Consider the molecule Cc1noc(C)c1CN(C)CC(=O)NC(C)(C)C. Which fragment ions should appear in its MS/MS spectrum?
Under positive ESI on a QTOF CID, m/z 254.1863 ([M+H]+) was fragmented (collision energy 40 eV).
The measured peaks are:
low abundance, below 5%:
74.0964	89.0718	145.1334
abundant, above 30% of base peak:
68.0498	110.0610
